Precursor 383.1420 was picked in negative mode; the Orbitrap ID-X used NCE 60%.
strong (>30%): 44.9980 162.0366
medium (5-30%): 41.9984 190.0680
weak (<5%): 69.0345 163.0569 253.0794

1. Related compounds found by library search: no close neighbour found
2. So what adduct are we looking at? [M+HCOO]-
3. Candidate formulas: C17H20F2N2O3 (-1.2 ppm), C12H21ClF2N6O (+1.3 ppm), C12H20F6N2O2 (+2.7 ppm), C10H20F2N8OS (-3.2 ppm), C10H17F3N8O2 (+3.4 ppm); 29 CHNOPSFCl formulas within 5 ppm
4. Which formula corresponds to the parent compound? C17H20F2N2O3
5. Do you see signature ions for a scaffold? 41.9984 = cyanate
6. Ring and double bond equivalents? 8
7. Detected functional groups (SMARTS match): amide; alcohol; benzene ring; piperidine; aryl fluoride
8. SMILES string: NC(=O)C1(O)CCN(C(=O)C2(c3ccc(F)cc3F)CCC2)CC1
